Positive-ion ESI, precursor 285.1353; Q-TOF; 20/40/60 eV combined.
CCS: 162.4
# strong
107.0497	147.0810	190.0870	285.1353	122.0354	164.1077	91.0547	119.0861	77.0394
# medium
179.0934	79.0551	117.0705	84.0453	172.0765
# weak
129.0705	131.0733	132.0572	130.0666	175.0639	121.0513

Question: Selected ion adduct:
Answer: [M+H]+
Question: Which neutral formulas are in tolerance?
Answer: C7H18ClFN8O (+1.4 ppm), C15H16N4O2 (+2.5 ppm), C12H22F2O3S (+7.9 ppm); 25 CHNOPSFCl formulas within 10 ppm
Question: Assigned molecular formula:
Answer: C15H16N4O2
Question: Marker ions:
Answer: 91.0547 = benzyl/tropylium, 77.0394 = phenyl
Question: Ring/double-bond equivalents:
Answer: 10
Question: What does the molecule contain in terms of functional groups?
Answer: urea; benzene ring
Question: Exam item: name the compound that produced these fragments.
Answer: 3-methyl-N-(pyridazin-3-yl)-2,3,4,5-tetrahydro-1,4-benzoxazepine-4-carboxamide
Question: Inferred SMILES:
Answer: CC1COc2ccccc2CN1C(=O)Nc1cccnn1
